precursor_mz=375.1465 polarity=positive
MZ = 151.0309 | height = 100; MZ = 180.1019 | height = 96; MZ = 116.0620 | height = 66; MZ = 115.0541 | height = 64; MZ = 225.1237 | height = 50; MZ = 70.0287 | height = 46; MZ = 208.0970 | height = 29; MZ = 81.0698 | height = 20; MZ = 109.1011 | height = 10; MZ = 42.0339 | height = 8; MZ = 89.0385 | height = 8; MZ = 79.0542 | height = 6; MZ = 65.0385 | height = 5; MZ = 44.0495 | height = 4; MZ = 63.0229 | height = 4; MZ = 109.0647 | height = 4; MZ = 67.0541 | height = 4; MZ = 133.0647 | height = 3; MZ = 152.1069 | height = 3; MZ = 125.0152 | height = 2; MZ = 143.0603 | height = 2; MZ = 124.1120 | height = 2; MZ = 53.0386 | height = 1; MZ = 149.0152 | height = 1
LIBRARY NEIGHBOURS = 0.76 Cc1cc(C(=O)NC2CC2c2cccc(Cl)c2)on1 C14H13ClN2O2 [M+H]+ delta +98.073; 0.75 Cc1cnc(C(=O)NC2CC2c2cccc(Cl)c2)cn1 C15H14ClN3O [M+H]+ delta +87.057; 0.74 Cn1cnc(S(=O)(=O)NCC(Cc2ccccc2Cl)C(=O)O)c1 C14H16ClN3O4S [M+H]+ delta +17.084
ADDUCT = [M+H]+
FORMULA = C20H23ClN2O3
SMILES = CC(C(=O)NC1CCc2cc(Cl)ccc21)N1C(=O)C2CCCCC2C1=O
INSTRUMENT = Orbitrap ID-X, MSn scans merged into one pseudo-MS2
COLLISION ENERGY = merged NCE 15/20/40/60
